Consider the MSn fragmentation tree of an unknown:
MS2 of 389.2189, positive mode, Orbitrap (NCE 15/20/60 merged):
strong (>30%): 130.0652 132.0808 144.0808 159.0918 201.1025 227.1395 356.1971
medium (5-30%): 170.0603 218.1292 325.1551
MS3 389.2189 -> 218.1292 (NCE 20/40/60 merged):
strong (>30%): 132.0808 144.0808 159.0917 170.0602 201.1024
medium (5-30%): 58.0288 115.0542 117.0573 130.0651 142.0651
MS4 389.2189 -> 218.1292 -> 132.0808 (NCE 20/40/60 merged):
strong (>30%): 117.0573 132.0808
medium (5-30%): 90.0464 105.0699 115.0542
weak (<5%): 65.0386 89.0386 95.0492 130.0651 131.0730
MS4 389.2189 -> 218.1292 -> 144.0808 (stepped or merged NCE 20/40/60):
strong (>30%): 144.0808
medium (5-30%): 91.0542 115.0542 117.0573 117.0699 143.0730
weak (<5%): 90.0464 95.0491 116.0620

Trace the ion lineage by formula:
C20H29N4O4+ -(C8H13NO3)-> C12H16N3O+ -(C3H6N2O)-> C9H10N+
C20H29N4O4+ -(C8H13NO3)-> C12H16N3O+ -(C2H6N2O)-> C10H10N+
State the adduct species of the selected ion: [M+H]+. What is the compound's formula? C20H28N4O4. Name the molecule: Ilomastat. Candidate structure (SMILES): CNC(=O)C(Cc1c[nH]c2ccccc12)NC(=O)C(CC(=O)NO)CC(C)C.
